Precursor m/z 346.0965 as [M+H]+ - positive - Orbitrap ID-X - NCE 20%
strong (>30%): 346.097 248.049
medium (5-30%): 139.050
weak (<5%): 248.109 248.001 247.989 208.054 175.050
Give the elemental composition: C15H15N5O3S. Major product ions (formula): 248.049 C11H10N3O2S+, 139.050 C6H7N2O2+. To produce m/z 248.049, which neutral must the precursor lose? C4H6N2O. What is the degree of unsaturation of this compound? 11. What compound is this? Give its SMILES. Cc1cc(NC(=O)CSc2nnc(-c3ccc(O)cc3)n2C)no1.
